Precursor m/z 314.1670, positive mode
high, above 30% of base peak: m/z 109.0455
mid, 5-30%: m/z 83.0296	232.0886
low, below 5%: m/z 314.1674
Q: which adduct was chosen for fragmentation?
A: [M+H]+
Q: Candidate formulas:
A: C18H20FN3O (+2.2 ppm), C10H27N5O2S2 (-2.9 ppm), C16H25FNO2P (-3.1 ppm), C11H25FN3O4P (+9.7 ppm); 27 CHNOPSFCl formulas within 10 ppm
Q: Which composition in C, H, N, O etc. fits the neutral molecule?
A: C18H20FN3O
Q: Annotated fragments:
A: 232.0886 C12H11FN3O+; 109.0455 C7H6F+
Q: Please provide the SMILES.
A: O=C(c1cnccn1)N(Cc1ccccc1F)C1CCCCC1
Q: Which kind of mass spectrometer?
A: Bruker timsTOF Pro 2
Q: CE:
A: 20/40/60 eV combined
Q: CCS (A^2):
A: 168.2
